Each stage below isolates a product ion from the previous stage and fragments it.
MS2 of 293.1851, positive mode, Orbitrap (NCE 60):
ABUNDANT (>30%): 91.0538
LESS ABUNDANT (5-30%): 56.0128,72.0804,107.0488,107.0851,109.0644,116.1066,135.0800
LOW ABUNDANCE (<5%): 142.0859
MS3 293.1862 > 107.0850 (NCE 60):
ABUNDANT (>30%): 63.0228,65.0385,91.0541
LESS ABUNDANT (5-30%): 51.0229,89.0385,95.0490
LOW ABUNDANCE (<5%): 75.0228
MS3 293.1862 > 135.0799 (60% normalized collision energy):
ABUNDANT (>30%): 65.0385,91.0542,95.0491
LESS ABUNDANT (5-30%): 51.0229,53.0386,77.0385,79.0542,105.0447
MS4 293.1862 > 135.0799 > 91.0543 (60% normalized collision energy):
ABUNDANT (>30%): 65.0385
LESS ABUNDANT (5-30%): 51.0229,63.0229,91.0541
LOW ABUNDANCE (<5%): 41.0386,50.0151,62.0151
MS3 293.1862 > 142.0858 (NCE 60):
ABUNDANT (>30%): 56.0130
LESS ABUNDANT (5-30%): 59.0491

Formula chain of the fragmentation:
C16H25N2O3+ -(C8H14N2O3)-> C8H11+
C16H25N2O3+ -(C7H14N2O2)-> C9H11O+ -(C2H4O)-> C7H7+
C16H25N2O3+ -(C9H13NO)-> C7H12NO2+
1. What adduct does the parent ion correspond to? [M+H]+
2. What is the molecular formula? C16H24N2O3
3. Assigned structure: CCOc1ccccc1CNC(=O)N1CCCOC(C)C1
